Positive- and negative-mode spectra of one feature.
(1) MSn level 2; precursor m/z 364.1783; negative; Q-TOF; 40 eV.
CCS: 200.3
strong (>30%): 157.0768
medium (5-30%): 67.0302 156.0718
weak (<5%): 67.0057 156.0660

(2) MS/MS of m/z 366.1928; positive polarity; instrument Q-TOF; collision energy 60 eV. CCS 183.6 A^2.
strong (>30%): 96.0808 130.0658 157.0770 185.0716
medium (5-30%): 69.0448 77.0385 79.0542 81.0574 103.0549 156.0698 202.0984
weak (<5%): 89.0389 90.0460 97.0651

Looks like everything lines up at 365.1856 from 364.1783 as [M-H]-, 365.1855 from 366.1928 as [M+H]+ neutral.
1. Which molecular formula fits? C20H23N5O2
2. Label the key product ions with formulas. from the [M-H]- precursor, 157.0768 C10H9N2-; 156.0718 C10H8N2-; 67.0302 C3H3N2-; 67.0057 C3HNO-
3. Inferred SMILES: c1cc(CC(=O)NC2CC(Cn3ccnc3)CC2O)ccc1-n1ccnc1
4. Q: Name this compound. rac-N-[(1R,2R)-2-hydroxy-4-[(1H-imidazol-1-yl)methyl]cyclopentyl]-2-[4-(1H-imidazol-1-yl)phenyl]acetamide
